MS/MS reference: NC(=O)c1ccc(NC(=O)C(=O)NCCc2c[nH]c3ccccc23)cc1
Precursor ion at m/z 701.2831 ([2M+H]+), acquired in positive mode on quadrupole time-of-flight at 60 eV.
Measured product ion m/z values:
117.0697 2
120.0450 2 (C7H6NO+)
137.0713 7 (C7H9N2O+)
144.0809 100 (C10H10N+)
146.0235 4 (C8H4NO2+)
163.0495 5 (C8H7N2O2+)
187.0864 4 (C11H11N2O+)
334.1195 7 (C19H16N3O3+)
CCS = 250.8
